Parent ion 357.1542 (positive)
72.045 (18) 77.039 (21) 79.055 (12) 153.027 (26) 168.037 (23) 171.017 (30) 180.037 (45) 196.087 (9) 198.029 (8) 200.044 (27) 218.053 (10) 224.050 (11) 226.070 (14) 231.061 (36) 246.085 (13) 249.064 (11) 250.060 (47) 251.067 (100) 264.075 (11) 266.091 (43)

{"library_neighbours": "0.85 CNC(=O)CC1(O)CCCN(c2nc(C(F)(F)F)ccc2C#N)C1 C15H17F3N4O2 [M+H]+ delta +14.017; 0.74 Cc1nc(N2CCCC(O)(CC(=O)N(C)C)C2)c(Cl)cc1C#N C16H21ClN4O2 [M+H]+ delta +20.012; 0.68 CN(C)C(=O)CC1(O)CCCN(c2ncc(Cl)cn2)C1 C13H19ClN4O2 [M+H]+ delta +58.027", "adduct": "[M+H]+", "candidate_formulas": "C16H19F3N4O2 (+2.6 ppm), C14H25FO9 (-3.8 ppm), C22H17FN4 (+9.0 ppm); 71 CHNOPSFCl formulas within 10 ppm", "formula": "C16H19F3N4O2", "groups": "amide, alcohol, nitrile, pyridine, piperidine, trifluoromethyl", "smiles": "CN(C)C(=O)CC1(O)CCCN(c2nc(C(F)(F)F)ccc2C#N)C1", "instrument": "Bruker timsTOF Pro 2", "collision_energy": "60 eV", "ccs": "174.8"}
